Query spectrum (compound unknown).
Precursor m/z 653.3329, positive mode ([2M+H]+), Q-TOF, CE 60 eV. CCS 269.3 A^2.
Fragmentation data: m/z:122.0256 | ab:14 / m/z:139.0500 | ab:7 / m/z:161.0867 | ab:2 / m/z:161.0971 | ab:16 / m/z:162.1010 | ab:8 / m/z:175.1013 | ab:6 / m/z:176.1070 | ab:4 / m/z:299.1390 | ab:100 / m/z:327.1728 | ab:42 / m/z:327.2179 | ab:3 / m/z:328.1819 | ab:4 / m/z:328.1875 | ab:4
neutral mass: 326.1630
fragments: 299.1390 C17H19N2O3+, 176.1070 C11H14NO+, 161.0971 C11H13O+, 122.0256 C6H4NO2+
formula: C19H22N2O3
rdbe: 10
groups: amide, methoxy, benzene ring, pyridine, pyrrolidine
smiles: CCOc1cc(C(=O)N2CCC(c3ccc(OC)cc3)C2)ccn1
